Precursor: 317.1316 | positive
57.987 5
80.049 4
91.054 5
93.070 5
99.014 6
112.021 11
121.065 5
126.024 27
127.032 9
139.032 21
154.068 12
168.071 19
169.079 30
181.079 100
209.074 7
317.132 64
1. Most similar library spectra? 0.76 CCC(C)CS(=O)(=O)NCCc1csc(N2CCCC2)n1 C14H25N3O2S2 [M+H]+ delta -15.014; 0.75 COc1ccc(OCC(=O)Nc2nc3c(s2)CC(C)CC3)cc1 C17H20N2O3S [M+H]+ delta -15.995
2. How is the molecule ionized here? [M+H]+
3. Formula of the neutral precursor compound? C17H20N2O2S
4. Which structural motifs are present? amide; benzene ring; thiazole
5. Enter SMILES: Cc1cccc(OCC(=O)Nc2nc3c(s2)CCC(C)C3)c1
6. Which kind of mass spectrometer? Orbitrap ID-X, MSn scans merged into one pseudo-MS2
7. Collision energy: NCE 20/40/45/60 merged
